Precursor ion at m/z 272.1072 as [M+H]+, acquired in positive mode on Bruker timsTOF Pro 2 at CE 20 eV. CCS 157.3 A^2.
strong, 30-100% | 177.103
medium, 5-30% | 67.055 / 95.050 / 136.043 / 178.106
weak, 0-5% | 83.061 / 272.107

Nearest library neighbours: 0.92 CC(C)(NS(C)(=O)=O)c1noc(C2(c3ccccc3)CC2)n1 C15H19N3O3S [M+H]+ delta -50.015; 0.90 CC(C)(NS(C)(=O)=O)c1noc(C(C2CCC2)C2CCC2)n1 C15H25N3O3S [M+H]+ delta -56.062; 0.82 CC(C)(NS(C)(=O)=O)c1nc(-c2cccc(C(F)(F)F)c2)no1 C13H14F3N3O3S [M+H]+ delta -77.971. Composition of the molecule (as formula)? C11H17N3O3S. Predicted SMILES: O=S(C)(=O)NC(C)(C)c1noc(C2CC=CC2)n1. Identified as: N-{2-[5-(cyclopent-3-en-1-yl)-1,2,4-oxadiazol-3-yl]propan-2-yl}methanesulfonamide.
